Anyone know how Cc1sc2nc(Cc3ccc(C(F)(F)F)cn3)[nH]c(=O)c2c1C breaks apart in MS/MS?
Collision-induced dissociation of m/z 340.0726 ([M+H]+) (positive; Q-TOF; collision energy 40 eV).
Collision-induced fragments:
126.038; 14 | 154.033; 55 | 160.038; 100 | 187.049; 22 | 188.032; 19 | 295.051; 11 | 323.046; 34 | 340.073; 42
CCS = 171.7
